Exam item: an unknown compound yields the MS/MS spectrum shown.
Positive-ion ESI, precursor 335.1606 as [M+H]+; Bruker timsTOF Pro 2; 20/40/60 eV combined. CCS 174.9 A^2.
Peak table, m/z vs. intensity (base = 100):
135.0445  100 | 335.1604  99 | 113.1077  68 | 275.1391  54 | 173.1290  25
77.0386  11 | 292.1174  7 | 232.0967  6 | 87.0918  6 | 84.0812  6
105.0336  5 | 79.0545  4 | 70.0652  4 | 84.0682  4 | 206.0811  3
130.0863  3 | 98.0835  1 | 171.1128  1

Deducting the [M+H]+ adduct from the precursor gives 335.1606 - 1.0073 = 334.1533 Da.
10 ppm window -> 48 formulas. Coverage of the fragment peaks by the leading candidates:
C10H22N8O3S -0.7 ppm, 100%
C17H22N2O5 +1.4 ppm, 100%
C10H19FN8O4 +6.0 ppm, 100%
Tie-break: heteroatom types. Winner C17H22N2O5 (+1.4 ppm, RDBE 8); runner-up C10H22N8O3S needs more element kinds.
Top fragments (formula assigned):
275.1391 C15H19N2O3+, loss of acetic acid (C2H4O2)
173.1290 C8H17N2O2+, loss of C9H6O3
135.0445 C8H7O2+, loss of C9H16N2O3; methylenedioxybenzyl or methoxybenzoyl
113.1077 C6H13N2+, loss of C11H10O5
77.0386 C6H5+, loss of C11H18N2O5; phenyl
Answer: C17H22N2O5, c1cc2c(cc1CC(=O)N1CCN(C(C)CC(=O)O)CC1)OCO2
